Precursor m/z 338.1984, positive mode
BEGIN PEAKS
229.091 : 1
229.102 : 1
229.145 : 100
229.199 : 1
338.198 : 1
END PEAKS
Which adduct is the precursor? [M+H]+
Which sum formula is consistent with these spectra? C19H23N5O
Candidate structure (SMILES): Cc1cc2c(N3CCC(COc4ccncc4C)CC3)nccn2n1
Instrument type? Orbitrap ID-X
CE: 15% (normalized)
